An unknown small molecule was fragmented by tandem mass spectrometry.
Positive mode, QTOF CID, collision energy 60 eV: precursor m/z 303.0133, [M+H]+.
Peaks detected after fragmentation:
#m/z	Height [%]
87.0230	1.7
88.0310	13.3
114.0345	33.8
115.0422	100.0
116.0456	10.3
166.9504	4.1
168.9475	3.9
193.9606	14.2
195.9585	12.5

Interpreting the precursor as [M+H]+ gives M = 303.0133 - 1.0073, i.e. 302.0060 Da.
Allowing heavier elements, C14H11BrN2O fits at +1.8 ppm (RDBE 10).
Here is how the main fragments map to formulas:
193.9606 C8H5BrN+, loss of C6H7NO
166.9504 C7H4Br+, loss of C7H8N2O
115.0422 C8H5N+, loss of C6H7BrNO
114.0345 C8H4N+, loss of C6H8BrNO
These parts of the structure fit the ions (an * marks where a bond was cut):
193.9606 *Cc1ccc(C#N)cc1Br
166.9504 *Cc1ccc(*)cc1Br
115.0422 *Cc1ccc(C#N)cc1*
114.0345 *Cc1ccc(C#N)cc1*
Output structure Cc1cccn(Cc2ccc(C#N)cc2Br)c1=O, formula C14H11BrN2O.
